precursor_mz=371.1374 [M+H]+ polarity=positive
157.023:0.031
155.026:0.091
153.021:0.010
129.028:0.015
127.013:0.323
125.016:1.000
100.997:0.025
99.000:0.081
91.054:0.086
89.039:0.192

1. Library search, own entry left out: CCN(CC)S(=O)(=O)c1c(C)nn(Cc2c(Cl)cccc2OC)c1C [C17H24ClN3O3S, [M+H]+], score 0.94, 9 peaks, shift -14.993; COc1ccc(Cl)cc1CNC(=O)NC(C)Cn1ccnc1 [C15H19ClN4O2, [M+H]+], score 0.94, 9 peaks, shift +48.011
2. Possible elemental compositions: C17H23ClN2O5 (+1.6 ppm), C11H18N10O3S (+4.6 ppm), C8H19F5N8OS (-5.8 ppm), C17H23ClF4O2 (-5.8 ppm), C16H26ClF2O3P (+6.8 ppm); 104 CHNOPSFCl formulas within 10 ppm
3. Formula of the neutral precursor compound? C17H23ClN2O5
4. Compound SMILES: CC(=O)N(CC(=O)O)CC1CN(Cc2cc(Cl)ccc2OC)CCO1
5. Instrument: Bruker timsTOF Pro 2
6. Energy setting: 60 eV
7. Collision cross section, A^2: 182.8
